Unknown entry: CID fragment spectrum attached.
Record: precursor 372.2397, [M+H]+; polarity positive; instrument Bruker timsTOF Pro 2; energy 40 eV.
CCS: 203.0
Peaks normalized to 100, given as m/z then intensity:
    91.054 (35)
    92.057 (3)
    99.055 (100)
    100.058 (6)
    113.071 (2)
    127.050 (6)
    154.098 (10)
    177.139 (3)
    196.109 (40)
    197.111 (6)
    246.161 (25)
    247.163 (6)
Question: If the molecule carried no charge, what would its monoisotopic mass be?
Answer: 371.2321
Question: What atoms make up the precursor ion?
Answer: C20H30N5O2+
Question: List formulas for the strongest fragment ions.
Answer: 246.161 C14H20N3O+; 196.109 C9H14N3O2+; 177.139 C11H17N2+; 154.098 C7H12N3O+; 127.050 C5H7N2O2+; 99.055 C4H7N2O+; 91.054 C7H7+
Question: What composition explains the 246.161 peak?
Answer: C14H20N3O+
Question: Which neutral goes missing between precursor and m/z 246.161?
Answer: C6H10N2O
Question: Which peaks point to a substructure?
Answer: 91.054 = benzyl/tropylium
Question: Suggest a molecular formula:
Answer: C20H29N5O2
Question: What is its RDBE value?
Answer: 9
Question: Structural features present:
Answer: lactam, tertiary amine, urea, benzene ring, piperazine
Question: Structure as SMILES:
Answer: O=C(NCCN1CCN(Cc2ccccc2)CC1)N1CC(=O)N(C2CC2)C1
